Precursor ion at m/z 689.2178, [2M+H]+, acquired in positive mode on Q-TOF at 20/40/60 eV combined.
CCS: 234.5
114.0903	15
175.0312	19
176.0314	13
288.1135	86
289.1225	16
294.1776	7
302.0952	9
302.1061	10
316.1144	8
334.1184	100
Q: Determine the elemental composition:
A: C17H17ClN4O2
Q: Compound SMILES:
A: O=C1CC(C(=O)N2CCCc3n[nH]cc32)CN1c1ccccc1Cl
